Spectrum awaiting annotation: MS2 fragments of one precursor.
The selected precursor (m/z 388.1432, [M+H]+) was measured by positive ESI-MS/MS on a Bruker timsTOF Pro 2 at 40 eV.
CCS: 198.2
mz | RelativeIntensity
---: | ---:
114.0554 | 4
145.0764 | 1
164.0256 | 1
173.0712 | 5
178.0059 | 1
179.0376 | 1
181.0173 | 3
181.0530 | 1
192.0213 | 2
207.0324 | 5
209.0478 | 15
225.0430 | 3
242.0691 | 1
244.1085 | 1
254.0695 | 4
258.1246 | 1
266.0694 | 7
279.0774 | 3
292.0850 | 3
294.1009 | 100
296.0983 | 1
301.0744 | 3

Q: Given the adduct [M+H]+, what is the neutral mass? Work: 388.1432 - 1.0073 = 387.1359 Da.
Elemental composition C20H22ClN3O3 (+2.5 ppm, RDBE 11), picked from 110 formulas within 10 ppm.
Taking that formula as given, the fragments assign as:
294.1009 C14H17ClN3O2+, loss of C6H6O
266.0694 C12H13ClN3O2+, loss of C8H10O
254.0695 C11H13ClN3O2+, loss of C9H10O
225.0430 C10H10ClN2O2+, loss of C10H13NO
209.0478 C10H10ClN2O+, loss of C10H13NO2
207.0324 C10H8ClN2O+, loss of C10H15NO2
173.0712 C10H9N2O+, loss of C10H14ClNO2
114.0554 C5H8NO2+, loss of C15H15ClN2O
The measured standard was 4-{5-chloro-6-[(3S)-3-phenoxypyrrolidin-1-yl]pyridine-3-carbonyl}morpholine (C20H22ClN3O3), SMILES c1ccc(OC2CCN(c3ncc(C(=O)N4CCOCC4)cc3Cl)C2)cc1.
